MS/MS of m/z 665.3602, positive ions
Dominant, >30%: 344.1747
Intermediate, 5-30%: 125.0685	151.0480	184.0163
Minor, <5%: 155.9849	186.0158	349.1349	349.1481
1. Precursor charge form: [2M+Na]+
2. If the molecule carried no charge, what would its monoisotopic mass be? 321.1853
3. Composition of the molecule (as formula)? C17H24FN3O2
4. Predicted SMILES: CCNC(=O)CNC(=O)NC(c1ccccc1F)C1CCCC1
5. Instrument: Bruker timsTOF Pro 2
6. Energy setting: 60 eV
7. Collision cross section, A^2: 260.3
